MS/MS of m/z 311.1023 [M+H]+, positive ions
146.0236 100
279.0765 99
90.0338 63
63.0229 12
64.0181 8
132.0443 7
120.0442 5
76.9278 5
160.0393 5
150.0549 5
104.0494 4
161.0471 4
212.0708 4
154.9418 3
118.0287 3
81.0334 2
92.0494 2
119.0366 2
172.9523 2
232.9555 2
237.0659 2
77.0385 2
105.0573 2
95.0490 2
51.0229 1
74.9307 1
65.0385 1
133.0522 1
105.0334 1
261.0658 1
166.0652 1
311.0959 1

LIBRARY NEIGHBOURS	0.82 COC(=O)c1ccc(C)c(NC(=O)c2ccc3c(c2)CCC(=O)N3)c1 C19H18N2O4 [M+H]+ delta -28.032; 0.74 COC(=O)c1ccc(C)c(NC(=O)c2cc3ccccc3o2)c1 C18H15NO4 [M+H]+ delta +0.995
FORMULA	C17H14N2O4
RDBE	12
GROUPS	ester, amide, methoxy, benzene ring
SMILES	COC(=O)c1ccccc1NC(=O)Cc1noc2ccccc12
INSTRUMENT	Orbitrap ID-X, MSn scans merged into one pseudo-MS2
COLLISION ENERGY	merged NCE 15/20/40/60
